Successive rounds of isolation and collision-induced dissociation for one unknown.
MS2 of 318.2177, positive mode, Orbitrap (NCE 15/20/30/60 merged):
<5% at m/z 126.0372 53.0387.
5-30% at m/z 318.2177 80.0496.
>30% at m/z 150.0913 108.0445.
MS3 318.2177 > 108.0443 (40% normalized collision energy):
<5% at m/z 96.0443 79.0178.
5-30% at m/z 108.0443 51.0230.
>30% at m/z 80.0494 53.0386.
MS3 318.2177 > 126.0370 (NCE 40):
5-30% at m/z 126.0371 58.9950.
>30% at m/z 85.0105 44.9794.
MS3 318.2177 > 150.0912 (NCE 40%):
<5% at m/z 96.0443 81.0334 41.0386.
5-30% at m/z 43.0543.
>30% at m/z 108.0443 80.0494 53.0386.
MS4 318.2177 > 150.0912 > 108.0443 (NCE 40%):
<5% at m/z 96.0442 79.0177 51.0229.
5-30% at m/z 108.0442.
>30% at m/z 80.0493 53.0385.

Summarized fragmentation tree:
C18H28N3O2+ -(C12H22N2O)-> C6H6NO+
C18H28N3O2+ -(C9H16N2O)-> C9H12NO+ -(C3H6)-> C6H6NO+
{"adduct": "[M+H]+", "formula": "C18H27N3O2", "smiles": "CCCOc1ccc(CN2CCN(C(=O)C3CCC3)CC2)cn1", "name": "1-CYCLOBUTANECARBONYL-4-[(6-PROPOXYPYRIDIN-3-YL)METHYL]PIPERAZINE"}
